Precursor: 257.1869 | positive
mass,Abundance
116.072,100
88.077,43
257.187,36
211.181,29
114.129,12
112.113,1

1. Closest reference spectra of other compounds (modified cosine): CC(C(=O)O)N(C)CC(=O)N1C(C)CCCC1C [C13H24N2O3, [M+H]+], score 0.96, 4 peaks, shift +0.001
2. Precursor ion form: [M+H]+
3. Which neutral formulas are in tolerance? C13H24N2O3 (+3.6 ppm), C11H21FN6 (-6.0 ppm), C13H24F4 (-7.0 ppm)
4. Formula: C13H24N2O3
5. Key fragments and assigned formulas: 211.181 C12H23N2O+; 116.072 C5H10NO2+; 114.129 C7H16N+; 88.077 C4H10NO+
6. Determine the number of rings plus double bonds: 3
7. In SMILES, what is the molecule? CCC1CCCCN1C(=O)CN(C)C(C)C(=O)O
8. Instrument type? Bruker timsTOF Pro 2
9. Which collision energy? stepped 20/40/60 eV
10. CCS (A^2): 161.9
